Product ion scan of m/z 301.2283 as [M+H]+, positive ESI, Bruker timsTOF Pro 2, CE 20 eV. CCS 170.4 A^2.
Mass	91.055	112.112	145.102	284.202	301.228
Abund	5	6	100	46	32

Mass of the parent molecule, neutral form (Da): 300.2202. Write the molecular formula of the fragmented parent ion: C19H29N2O+. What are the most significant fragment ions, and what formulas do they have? 284.202 C19H26NO+, 145.102 C11H13+, 112.112 C7H14N+, 91.055 C7H7+. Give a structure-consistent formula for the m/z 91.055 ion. C7H7+. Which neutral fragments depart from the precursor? H3N (ammonia) to 284.202. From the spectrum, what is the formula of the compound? C19H28N2O. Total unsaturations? 7. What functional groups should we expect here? amide; primary amine; benzene ring; piperidine. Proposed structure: CC1(C)CN(C(=O)C2(c3ccccc3)CCCC2)CCC1N.
